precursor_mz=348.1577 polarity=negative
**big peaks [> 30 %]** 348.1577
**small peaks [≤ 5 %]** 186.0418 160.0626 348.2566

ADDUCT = [M-H]-
CANDIDATE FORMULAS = C18H19N7O (-0.4 ppm), C20H22F3NO (-1.1 ppm), C12H24ClF4N5 (-1.9 ppm), C11H25F2N3O7 (-3.1 ppm); 23 CHNOPSFCl formulas within 5 ppm
FORMULA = C18H19N7O
SMILES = O=C(Nc1ccc(-n2nccn2)nc1)N1CCC(c2cccnc2)CC1
NAME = 4-(pyridin-3-yl)-N-[6-(2H-1,2,3-triazol-2-yl)pyridin-3-yl]piperidine-1-carboxamide
INSTRUMENT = Orbitrap ID-X
COLLISION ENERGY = 20% (normalized)
